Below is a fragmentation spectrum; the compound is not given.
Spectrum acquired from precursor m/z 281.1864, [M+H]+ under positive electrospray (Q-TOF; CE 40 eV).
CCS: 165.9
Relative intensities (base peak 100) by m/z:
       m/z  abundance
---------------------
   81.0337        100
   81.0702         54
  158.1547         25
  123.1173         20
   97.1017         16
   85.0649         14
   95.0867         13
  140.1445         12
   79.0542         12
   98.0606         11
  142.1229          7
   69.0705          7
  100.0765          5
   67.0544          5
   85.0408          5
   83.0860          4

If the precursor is [M+H]+, then M = 281.1864 - 1.0073 = 280.1791 Da.
Accurate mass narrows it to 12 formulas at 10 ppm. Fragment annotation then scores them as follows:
C15H24N2O3 +1.5 ppm, 100%
C9H25N6O2P +5.2 ppm, 64%
C13H21FN6 -7.3 ppm, 97%
No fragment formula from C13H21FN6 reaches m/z 100.0765, yet C15H24N2O3 explains it as C5H10NO+.
Formula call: C15H24N2O3 | +1.5 ppm | RDBE 5
Working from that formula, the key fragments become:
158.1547 C9H20NO+, loss of C6H5NO2
123.1173 C9H15+, loss of C6H10N2O3
97.1017 C7H13+, loss of C8H12N2O3
81.0702 C6H9+, loss of C9H16N2O3
81.0337 C5H5O+, loss of C10H20N2O2
Structural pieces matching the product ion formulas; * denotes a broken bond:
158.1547 *NCC1CCOC1C(C)(C)C
81.0337 *Cc1ccoc1
Solution: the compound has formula C15H24N2O3 and SMILES CC(C)(C)C1OCCC1CNC(=O)NCc1ccoc1.
